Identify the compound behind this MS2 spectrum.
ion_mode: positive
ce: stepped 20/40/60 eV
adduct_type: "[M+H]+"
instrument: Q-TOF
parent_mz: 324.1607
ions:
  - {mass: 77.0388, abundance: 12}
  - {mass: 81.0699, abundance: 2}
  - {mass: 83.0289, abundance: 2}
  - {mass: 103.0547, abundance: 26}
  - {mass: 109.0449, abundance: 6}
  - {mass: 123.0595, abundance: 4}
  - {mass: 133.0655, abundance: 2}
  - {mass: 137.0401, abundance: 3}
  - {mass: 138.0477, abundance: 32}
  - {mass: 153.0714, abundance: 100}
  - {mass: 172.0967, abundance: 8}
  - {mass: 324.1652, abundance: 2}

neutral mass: 323.1533
precursor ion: C17H23FNO4+
fragments: 153.0714 C9H10FO+; 138.0477 C8H7FO+; 103.0547 C8H7+
diagnostic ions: 109.0449 = fluorobenzyl; 77.0388 = phenyl
formula: C17H22FNO4
rdbe: 7
groups: carboxylic acid; amide; methoxy; benzene ring; aryl fluoride
smiles: C1CC(C(=O)NC(C)c2cc(F)ccc2OC)CCC1C(=O)O
